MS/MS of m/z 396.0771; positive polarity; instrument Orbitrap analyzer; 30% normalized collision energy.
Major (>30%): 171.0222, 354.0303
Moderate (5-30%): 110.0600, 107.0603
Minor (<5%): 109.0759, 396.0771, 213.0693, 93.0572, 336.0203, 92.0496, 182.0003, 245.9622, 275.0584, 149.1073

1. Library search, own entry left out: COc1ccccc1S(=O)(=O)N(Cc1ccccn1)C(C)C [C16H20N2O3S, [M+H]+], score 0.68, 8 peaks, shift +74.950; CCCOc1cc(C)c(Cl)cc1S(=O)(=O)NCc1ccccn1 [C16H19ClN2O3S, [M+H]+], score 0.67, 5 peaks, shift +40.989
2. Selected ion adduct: [M+H]+
3. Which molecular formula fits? C17H18ClN3O4S
4. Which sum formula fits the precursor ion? C17H19ClN3O4S+
5. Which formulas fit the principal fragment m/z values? 354.0303 C14H13ClN3O4S+, 171.0222 C6H7N2O2S+, 107.0603 C6H7N2+
6. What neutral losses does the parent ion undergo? C3H6 (propene) to 354.0303
7. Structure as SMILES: CC(C)N(Cc1ccccn1)S(=O)(=O)c1cc2c(cc1Cl)NC(=O)CO2
